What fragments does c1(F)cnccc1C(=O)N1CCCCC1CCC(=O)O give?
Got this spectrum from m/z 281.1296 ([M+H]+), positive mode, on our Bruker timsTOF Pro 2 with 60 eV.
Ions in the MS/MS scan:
#m/z, intensité
69.014, 4
76.019, 7
77.040, 5
78.035, 8
79.055, 6
81.071, 6
82.066, 4
84.082, 4
95.086, 7
96.025, 24
98.041, 100
124.020, 11
